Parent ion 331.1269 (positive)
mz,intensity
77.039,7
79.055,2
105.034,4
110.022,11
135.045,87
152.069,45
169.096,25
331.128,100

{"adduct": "[M+H]+", "neutral_mass": "330.1191", "formula": "C15H17F3N2O3", "smiles": "FC(F)(F)CN1CCC(NC(=O)Cc2ccc3c(c2)OCO3)C1", "instrument": "Bruker timsTOF Pro 2", "collision_energy": "stepped 20/40/60 eV", "ccs": "174.1"}
